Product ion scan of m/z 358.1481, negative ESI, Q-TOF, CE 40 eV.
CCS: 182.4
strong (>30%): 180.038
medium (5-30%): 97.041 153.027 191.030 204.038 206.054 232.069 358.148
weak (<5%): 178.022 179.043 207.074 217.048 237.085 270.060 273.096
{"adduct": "[M-H]-", "precursor_ion": "C18H18F2N5O-", "formula": "C18H19F2N5O", "smiles": "CCn1ccnc1C1OCCCC1Nc1ncnc2cc(F)c(F)cc12", "name": "N-[(2S,3S)-2-(1-ethyl-1H-imidazol-2-yl)oxan-3-yl]-6,7-difluoroquinazolin-4-amine"}
